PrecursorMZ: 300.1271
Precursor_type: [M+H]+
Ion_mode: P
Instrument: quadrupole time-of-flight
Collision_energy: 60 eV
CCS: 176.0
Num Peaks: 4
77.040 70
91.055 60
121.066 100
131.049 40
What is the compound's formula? C14H21NO4S
Inferred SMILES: Cc1cc(CNS(=O)(=O)CC(C)(C)C)ccc1C(=O)O
